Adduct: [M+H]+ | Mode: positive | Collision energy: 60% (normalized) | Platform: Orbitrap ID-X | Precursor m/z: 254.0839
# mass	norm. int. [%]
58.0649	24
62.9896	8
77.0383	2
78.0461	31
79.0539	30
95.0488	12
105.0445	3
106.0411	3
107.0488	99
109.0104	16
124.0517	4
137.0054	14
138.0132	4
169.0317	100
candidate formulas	C6H16N5O2PS (+1.5 ppm), C9H13F2NO5 (+1.8 ppm), C12H15NO3S (-2.5 ppm), C10H9F2N5O (-3.5 ppm); 7 CHNOPSFCl formulas within 5 ppm
formula	C12H15NO3S
fragments	169.0317 C8H9O2S+, 79.0539 C6H7+, 78.0461 C6H6+
diagnostic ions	77.0383 = phenyl
smiles	CS(=O)(=O)c1ccccc1CC(=O)NC1CC1
